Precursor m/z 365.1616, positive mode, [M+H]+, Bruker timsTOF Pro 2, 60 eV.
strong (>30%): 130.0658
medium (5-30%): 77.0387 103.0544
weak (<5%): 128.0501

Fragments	130.0658 C9H8N+; 77.0387 C6H5+
Diagnostic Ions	77.0387 = phenyl
Formula	C20H20N4O3
Rdbe	13
Name	3-ethyl-3-[(1H-indol-5-yl)methyl]-1-(3-oxo-3,4-dihydro-2H-1,4-benzoxazin-7-yl)urea
Smiles	c1cc(CN(CC)C(=O)Nc2ccc3c(c2)OCC(=O)N3)cc2cc[nH]c12
